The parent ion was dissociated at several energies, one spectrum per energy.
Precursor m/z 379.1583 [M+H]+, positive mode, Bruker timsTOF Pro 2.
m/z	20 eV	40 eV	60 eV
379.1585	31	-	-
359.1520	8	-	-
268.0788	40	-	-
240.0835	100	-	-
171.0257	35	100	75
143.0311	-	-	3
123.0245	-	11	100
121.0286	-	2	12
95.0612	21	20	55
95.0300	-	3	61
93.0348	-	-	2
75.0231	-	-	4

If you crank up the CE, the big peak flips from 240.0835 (C12H12F2NO2+) to 123.0245 (C7H4FO+).
Fragments	268.0788 C13H12F2NO3+, 240.0835 C12H12F2NO2+, 171.0257 C8H5F2O2+, 123.0245 C7H4FO+, 121.0286 C7H5O2+
Formula	C18H20F2N4O3
Smiles	Cn1nccc1CNC(=O)C1CCCN1C(=O)c1ccccc1OC(F)F
Name	1-[2-(difluoromethoxy)benzoyl]-N-[(1-methyl-1H-pyrazol-5-yl)methyl]pyrrolidine-2-carboxamide
